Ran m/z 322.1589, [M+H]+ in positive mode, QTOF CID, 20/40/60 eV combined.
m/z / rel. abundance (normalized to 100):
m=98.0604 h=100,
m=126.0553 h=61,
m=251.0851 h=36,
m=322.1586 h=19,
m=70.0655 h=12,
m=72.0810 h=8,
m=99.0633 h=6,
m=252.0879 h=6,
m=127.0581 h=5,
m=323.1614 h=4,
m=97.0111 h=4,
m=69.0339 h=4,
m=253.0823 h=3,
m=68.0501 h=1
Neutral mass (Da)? 321.1511
Formula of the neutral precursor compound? C16H23N3O2S
Identify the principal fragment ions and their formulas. 251.0851 C12H15N2O2S+, 126.0553 C6H8NO2+, 98.0604 C5H8NO+
Neutral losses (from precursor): C4H9N (pyrrolidine) to 251.0851
What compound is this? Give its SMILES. O=C(CN1CCCC1=O)NCC(c1cccs1)N1CCCC1
